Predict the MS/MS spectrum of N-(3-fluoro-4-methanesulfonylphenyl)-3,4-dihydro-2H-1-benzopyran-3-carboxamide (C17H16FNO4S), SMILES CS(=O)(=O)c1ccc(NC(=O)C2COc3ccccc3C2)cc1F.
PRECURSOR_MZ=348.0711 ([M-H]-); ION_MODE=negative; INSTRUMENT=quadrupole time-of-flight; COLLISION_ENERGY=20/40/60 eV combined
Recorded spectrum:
109.034	0.49
119.050	0.35 <C8H7O->
147.045	1.00 <C9H7O2->
172.996	0.28 <C6H4FNO2S->
188.019	0.62 <C7H7FNO2S->
348.071	0.66 <C17H15FNO4S->
